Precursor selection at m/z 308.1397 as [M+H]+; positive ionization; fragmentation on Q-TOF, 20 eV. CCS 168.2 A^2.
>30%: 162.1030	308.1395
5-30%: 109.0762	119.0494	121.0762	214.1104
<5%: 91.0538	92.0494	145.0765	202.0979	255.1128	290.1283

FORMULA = C18H17N3O2
NAME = N-(2-cyanoethyl)-N-[(pyridin-2-yl)methyl]-2,3-dihydro-1-benzofuran-2-carboxamide
SMILES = N#CCCN(Cc1ccccn1)C(=O)C1Cc2ccccc2O1
